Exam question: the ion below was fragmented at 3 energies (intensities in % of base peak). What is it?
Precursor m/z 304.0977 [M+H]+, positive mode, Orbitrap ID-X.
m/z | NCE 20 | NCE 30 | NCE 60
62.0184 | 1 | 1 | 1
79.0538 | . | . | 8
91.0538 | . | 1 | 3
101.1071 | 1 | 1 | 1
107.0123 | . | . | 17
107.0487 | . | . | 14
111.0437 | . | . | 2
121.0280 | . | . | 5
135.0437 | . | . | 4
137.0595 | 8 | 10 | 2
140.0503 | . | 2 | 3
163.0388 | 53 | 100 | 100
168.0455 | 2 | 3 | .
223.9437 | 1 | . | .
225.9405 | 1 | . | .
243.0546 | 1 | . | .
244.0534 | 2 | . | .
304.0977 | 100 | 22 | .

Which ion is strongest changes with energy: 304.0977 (C16H15FNO4+) at the low end, 163.0388 (C9H7O3+) at the high end.
{"formula": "C16H14FNO4", "smiles": "COc1cc(NC(=O)c2cccc3c2OCCO3)ccc1F"}
